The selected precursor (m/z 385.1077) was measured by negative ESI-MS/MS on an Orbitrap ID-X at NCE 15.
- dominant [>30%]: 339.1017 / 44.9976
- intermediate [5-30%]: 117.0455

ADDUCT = [M+HCOO]-
FORMULA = C18H17ClN4O
RDBE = 12
SMILES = O=C(NCc1ccc(Cl)cc1)N1CC(n2cnc3ccccc32)C1
